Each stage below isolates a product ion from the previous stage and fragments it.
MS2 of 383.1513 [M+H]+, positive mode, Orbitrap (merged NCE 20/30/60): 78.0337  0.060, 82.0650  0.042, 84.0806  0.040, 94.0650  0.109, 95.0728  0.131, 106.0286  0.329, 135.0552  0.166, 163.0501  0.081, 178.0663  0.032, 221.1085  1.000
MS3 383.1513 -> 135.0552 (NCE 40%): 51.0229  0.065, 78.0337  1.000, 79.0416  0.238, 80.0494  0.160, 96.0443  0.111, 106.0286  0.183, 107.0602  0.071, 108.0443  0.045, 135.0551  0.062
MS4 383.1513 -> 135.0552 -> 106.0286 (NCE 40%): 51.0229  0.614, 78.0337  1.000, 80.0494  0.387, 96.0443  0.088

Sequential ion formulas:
C20H20FN4O3+ -(C13H13FN2O2)-> C7H7N2O+ -(CH3N)-> C6H4NO+
1. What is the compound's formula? C20H19FN4O3
2. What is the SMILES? O=C(NCC(=O)N1CCC(c2noc3cc(F)ccc23)CC1)c1cccnc1
